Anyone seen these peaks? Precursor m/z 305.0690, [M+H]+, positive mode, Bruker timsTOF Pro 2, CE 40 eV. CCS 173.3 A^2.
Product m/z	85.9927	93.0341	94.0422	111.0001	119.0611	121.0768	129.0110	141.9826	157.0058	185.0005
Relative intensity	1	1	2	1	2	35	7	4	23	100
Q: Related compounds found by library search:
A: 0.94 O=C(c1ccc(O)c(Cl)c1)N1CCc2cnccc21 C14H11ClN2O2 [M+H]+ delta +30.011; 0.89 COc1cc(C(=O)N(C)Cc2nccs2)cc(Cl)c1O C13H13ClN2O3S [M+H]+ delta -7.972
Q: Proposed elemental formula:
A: C15H13ClN2O3
Q: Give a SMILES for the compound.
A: COc1cc(C(=O)N2CCc3cnccc32)cc(Cl)c1O
Q: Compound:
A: 2-chloro-6-methoxy-4-{1H,2H,3H-pyrrolo[3,2-c]pyridine-1-carbonyl}phenol
